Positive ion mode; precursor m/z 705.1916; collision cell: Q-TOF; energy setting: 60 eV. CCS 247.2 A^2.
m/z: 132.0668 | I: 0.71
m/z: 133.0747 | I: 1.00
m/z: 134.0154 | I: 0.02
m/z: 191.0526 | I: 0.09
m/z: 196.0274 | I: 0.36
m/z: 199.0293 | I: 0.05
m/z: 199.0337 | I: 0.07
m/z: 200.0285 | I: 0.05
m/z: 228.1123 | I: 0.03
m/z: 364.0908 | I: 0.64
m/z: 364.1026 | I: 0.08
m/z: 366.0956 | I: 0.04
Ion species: [2M+Na]+
Exact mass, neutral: 341.1010
Neutral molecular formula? C15H17F2N3O2S
What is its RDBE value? 8
Molecular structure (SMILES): CCn1cc(S(=O)(=O)N2CCCc3cc(F)cc(F)c32)nc1C
